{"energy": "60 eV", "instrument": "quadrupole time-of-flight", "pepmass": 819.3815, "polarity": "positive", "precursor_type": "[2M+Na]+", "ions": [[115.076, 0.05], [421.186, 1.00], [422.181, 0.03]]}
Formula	C21H26N4O4
Precursor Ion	C42H52N8NaO8+
Smiles	Cc1nnc2n1CC(C(=O)NCC1(c3ccc4c(c3)OCO4)CCOCC1)CC2
